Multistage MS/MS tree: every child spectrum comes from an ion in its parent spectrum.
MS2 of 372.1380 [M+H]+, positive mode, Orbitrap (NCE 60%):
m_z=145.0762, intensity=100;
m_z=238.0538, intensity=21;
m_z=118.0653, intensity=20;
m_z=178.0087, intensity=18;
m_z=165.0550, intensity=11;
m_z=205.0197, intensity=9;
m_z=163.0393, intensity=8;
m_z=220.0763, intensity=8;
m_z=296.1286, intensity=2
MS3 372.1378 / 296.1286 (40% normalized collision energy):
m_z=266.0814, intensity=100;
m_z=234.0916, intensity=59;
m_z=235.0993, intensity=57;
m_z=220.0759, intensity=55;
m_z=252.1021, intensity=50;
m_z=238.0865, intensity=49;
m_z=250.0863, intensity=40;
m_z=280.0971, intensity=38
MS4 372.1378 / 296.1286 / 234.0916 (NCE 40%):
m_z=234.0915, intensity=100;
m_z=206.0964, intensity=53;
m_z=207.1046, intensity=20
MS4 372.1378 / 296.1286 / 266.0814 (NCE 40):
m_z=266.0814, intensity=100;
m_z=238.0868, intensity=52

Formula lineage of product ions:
C19H22N3O3S+, minus CH4N2S gives C18H18NO3+, minus C2H6O2 gives C16H12NO+
C19H22N3O3S+, minus CH4N2S gives C18H18NO3+, minus C2H6 gives C16H12NO3+
formula	C19H21N3O3S
class	Phenol ethers / Anisoles
smiles	COc1cc(C2CC(c3ccccc3)=NN2C(N)=S)cc(OC)c1OC
